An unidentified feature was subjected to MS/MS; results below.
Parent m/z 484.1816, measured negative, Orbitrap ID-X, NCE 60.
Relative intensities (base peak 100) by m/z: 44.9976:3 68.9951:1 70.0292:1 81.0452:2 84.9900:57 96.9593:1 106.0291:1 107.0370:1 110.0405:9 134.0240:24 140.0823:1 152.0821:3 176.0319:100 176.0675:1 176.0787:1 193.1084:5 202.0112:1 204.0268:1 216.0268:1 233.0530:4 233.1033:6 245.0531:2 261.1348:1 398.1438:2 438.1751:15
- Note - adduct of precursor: [M+HCOO]-
- Any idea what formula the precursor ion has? C21H25F3N5O5-
- Loss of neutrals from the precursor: CH2O2 (formic acid from the adduct) to 438.1751
- Formula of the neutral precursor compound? C20H24F3N5O3
- What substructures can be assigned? amide, tertiary amine, benzene ring, piperidine, trifluoromethyl
- Proposed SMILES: Cn1nc(C2CCN(CC(=O)Nc3ccc(OC(F)(F)F)cc3)CC2)n(C2CC2)c1=O
